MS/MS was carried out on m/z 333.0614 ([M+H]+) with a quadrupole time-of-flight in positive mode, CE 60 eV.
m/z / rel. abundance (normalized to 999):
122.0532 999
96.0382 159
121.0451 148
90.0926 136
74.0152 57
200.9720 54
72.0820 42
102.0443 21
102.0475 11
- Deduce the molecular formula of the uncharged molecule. C13H18BrFN2O2
- Compound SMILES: CCC(CO)NC(=O)NCCc1ccc(F)c(Br)c1
